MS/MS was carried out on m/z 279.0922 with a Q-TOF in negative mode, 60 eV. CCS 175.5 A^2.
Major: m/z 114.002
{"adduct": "[M-H]-", "neutral_mass": "280.0994", "precursor_ion": "C12H15N4O2S-", "formula": "C12H16N4O2S", "groups": "amide; pyrazole; thiazole", "smiles": "Cc1cc(NC(=O)CCn2c(C)csc2=O)n(C)n1"}
